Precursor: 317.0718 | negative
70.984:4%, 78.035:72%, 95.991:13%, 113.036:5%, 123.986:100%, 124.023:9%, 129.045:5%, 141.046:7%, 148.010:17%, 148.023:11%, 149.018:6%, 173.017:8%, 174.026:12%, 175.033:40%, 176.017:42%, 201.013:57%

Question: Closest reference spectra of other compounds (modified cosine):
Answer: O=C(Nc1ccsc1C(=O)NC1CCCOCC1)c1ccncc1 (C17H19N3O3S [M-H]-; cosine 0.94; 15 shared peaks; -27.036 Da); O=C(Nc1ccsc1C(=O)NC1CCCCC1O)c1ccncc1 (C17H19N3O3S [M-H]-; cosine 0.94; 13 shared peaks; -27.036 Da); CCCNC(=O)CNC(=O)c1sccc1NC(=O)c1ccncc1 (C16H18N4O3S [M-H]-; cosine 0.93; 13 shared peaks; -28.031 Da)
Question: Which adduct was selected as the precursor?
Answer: [M-H]-
Question: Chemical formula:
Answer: C14H14N4O3S
Question: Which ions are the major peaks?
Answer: 201.013 C10H5N2OS-; 175.033 C9H7N2S-; 174.026 C9H6N2S-; 148.010 C7H4N2S-; 124.023 C6H6NS-; 123.986 C5H2NOS-; 95.991 C4H2NS-; 78.035 C5H4N-
Question: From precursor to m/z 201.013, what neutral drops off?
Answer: C4H8N2O2
Question: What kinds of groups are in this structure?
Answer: amide, pyridine, thiophene
Question: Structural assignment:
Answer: CC(NC(=O)c1sccc1NC(=O)c1ccncc1)C(N)=O
Question: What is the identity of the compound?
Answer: N-{2-[(1-carbamoylethyl)carbamoyl]thiophen-3-yl}pyridine-4-carboxamide
Question: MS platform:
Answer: Bruker timsTOF Pro 2
Question: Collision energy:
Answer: 60 eV
Question: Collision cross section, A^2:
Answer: 170.2
